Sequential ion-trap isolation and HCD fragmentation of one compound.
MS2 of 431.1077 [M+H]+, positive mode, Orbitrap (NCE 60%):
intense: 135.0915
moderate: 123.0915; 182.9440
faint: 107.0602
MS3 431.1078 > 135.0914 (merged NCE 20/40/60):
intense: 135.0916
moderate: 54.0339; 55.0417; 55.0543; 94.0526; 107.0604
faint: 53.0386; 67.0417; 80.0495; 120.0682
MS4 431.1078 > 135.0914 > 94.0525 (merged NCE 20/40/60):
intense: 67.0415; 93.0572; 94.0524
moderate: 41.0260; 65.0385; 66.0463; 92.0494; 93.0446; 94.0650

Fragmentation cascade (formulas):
C20H24BrN4O2+ -(C12H13BrN2O2)-> C8H11N2+ -(C3H5)-> C5H6N2+
Formula: C20H23BrN4O2
Smiles: O=C(NCc1cnc2n1CCCC2)C1CCCN1C(=O)c1ccc(Br)cc1
Name: 1-(4-bromobenzoyl)-N-({5H,6H,7H,8H-imidazo[1,2-a]pyridin-3-yl}methyl)pyrrolidine-2-carboxamide
